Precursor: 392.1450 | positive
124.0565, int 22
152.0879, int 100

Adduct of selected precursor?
[M+H]+
Formula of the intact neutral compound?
C19H22FN3O3S
Top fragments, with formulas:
152.0879 C9H11FN+, 124.0565 C7H7FN+
Compound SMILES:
CCN(CC(=O)N1c2ccc(S(N)(=O)=O)cc2CC1C)c1ccc(F)cc1
MS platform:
Bruker timsTOF Pro 2
CE:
40 eV
Collision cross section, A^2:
200.5
